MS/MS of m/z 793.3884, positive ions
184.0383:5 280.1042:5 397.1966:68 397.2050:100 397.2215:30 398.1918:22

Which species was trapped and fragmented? [2M+H]+. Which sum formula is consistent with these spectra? C20H24N6O3. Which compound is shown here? 2-(5-{4-methoxy-1-[5-(propan-2-yl)-1H-pyrazole-3-carbonyl]piperidin-4-yl}-1,2,4-oxadiazol-3-yl)pyridine. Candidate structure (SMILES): COC1(c2nc(-c3ccccn3)no2)CCN(C(=O)c2cc(C(C)C)[nH]n2)CC1. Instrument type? Bruker timsTOF Pro 2. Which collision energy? 20 eV. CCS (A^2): 265.1.
